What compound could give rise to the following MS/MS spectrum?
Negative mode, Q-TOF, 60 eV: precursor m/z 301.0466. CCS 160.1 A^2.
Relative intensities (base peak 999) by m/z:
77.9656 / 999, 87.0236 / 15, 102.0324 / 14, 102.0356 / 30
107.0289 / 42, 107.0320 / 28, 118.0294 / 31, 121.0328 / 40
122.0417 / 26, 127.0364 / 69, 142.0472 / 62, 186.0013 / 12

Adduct [M-H]- -> M = 301.0466 + 1.0073 = 302.0539 Da
Formula: C12H12F2N2O3S, +0.7 ppm, RDBE 7 (one of 68 candidates at 10 ppm).
Which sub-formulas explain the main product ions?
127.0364 C7H5F2-, loss of C5H6N2O3S
77.9656 NO2S-, loss of C12H11F2NO
Give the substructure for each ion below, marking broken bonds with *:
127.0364 *c1ccc(C)c(F)c1F
77.9656 *NS(*)(=O)=O
The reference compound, Cc1ccc(S(=O)(=O)NCCc2cnoc2)c(F)c1F, has the formula C12H12F2N2O3S.
